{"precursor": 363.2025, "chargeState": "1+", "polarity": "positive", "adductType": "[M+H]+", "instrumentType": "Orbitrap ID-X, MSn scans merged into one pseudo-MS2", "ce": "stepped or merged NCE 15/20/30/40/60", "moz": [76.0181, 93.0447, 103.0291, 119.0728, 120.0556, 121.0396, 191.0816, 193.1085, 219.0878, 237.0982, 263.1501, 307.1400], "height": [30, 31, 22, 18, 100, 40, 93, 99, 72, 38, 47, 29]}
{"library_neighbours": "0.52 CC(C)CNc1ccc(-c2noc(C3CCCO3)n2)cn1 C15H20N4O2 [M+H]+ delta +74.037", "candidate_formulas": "C18H26N4O4 (-0.5 ppm), C10H28ClFN8O3 (-1.3 ppm), C12H27N8O3P (+2.3 ppm); 23 CHNOPSFCl formulas within 5 ppm", "formula": "C18H26N4O4", "fragments": "263.1501 C13H19N4O2+, 219.0878 C10H11N4O2+, 193.1085 C9H13N4O+, 191.0816 C10H11N2O2+, 120.0556 C6H6N3+", "rdbe": "8", "groups": "amide; carbamate; pyridine", "smiles": "CC(C)C(=O)Nc1ncccc1C(=O)NC1CN(C(=O)OC(C)(C)C)C1"}
